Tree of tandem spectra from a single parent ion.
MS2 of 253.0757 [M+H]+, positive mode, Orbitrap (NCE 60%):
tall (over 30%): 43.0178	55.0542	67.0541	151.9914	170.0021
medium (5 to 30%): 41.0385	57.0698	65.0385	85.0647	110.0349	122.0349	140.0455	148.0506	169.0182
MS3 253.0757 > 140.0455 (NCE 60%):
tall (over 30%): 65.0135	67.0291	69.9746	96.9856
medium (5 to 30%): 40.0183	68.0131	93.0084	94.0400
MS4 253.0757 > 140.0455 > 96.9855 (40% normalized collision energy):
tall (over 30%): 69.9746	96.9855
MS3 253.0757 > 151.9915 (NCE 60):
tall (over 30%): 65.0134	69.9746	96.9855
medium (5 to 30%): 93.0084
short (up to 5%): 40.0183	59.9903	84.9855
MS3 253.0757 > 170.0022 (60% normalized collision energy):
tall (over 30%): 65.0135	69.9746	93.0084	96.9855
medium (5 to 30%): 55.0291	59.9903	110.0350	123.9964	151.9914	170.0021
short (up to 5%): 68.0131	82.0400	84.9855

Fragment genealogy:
C10H13N4O2S+ -(C5H11NO)-> C5H2N3OS+
formula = C10H12N4O2S
smiles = [nH]1cnc2c1c(=O)[nH]c(=S)n2CC1CCCO1
